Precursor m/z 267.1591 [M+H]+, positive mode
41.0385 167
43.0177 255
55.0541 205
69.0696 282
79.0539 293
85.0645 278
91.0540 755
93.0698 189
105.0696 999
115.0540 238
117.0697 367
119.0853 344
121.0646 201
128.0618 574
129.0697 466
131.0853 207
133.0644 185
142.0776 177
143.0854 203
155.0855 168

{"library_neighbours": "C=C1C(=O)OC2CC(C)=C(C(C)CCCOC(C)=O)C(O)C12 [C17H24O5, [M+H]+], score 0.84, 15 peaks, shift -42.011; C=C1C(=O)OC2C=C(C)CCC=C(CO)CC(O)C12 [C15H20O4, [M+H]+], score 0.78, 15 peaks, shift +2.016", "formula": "C15H22O4", "np_class": "Terpenoids > Sesquiterpenoids", "name": "britannilactone", "smiles": "C=C1C(=O)OC2CC(C)=C(C(C)CCCO)C(O)C12", "instrument": "Orbitrap ID-X", "collision_energy": "NCE 60"}
